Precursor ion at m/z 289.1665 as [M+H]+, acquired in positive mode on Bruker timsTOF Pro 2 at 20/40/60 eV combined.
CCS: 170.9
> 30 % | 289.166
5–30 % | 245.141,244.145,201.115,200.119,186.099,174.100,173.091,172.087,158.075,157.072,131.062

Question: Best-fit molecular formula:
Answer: C15H20N4O2
Question: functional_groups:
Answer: aniline nitrogen; nitrile; pyridine; morpholine
Question: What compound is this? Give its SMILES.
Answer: n1c(N2CCOCC2)cc(C)c(C#N)c1N1CCOCC1
